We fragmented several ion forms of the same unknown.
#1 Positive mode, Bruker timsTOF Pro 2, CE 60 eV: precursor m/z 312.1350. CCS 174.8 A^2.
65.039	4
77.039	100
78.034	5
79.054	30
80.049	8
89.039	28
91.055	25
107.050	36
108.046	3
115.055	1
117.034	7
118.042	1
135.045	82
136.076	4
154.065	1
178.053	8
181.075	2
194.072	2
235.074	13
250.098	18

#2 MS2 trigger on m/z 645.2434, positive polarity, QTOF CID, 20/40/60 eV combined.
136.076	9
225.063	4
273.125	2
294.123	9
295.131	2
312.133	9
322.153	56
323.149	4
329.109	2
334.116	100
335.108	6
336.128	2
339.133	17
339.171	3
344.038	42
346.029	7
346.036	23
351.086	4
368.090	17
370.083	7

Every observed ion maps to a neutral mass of 311.1277 from 312.1350 as [M+H]+; 311.1271 from 645.2434 as [2M+Na]+.
1. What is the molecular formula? C17H17N3O3
2. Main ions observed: from the [M+H]+ precursor, 135.045 C8H7O2+, 107.050 C7H7O+, 89.039 C7H5+, 79.054 C6H7+, 77.039 C6H5+
3. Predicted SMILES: CCc1nn(Cc2cccc(C(=O)O)c2)c(=O)c(C#N)c1CC
